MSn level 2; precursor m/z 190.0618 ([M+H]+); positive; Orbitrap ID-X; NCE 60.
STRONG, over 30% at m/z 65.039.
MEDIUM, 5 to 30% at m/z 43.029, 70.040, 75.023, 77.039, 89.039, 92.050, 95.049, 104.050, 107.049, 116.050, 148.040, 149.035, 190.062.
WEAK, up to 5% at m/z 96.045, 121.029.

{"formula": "C9H7N3O2", "smiles": "O=C(O)c1ccc(-n2cnnc2)cc1"}
